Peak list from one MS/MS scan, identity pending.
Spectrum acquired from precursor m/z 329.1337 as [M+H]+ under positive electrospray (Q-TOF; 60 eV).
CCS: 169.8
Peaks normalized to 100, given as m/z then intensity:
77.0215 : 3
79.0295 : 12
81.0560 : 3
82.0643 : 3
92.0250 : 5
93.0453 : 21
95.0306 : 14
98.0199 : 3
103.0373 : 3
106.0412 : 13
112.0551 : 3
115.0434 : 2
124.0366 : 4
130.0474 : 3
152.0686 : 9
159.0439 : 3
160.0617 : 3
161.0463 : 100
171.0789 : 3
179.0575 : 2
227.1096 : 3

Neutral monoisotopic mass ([M+H]+): 329.1337 - 1.0073 = 328.1264 Da
58 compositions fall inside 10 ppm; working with C13H15F3N6O (+1.5 ppm; RDBE 8).
Consistent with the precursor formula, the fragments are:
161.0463 C7H5N4O+, loss of C6H11F3N2
152.0686 C6H9F3N+, loss of C7H7N5O
124.0366 C4H5F3N+, loss of C9H11N5O
112.0551 C6H7FN+, loss of C7H9F2N5O
93.0453 C5H5N2+, loss of C8H11F3N4O
79.0295 C4H3N2+, loss of C9H13F3N4O
77.0215 C3H3F2+, loss of C10H13FN6O
Substructures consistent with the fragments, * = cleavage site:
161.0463 *C(=O)c1nc2nccc(C)n2n1
The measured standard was 1-{7-methyl-[1,2,4]triazolo[1,5-a]pyrimidine-2-carbonyl}-6-(trifluoromethyl)piperidin-3-amine (C13H15F3N6O), SMILES Cc1ccnc2nc(C(=O)N3CC(N)CCC3C(F)(F)F)nn12.
